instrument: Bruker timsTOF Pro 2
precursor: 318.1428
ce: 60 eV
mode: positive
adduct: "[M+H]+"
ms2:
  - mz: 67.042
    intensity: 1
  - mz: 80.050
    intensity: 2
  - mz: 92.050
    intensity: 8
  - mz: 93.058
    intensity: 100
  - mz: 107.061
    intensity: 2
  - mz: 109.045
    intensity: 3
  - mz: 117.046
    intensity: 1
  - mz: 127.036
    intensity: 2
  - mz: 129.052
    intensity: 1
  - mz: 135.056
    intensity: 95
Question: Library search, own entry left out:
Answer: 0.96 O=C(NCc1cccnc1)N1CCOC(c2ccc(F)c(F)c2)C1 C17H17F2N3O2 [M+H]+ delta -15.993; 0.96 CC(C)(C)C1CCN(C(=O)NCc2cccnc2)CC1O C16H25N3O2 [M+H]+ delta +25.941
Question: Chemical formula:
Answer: C14H18F3N3O2
Question: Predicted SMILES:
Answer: O=C(NCc1cccnc1)N1CCC(C(O)C(F)(F)F)CC1
Question: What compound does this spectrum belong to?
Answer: N-[(pyridin-3-yl)methyl]-4-(2,2,2-trifluoro-1-hydroxyethyl)piperidine-1-carboxamide
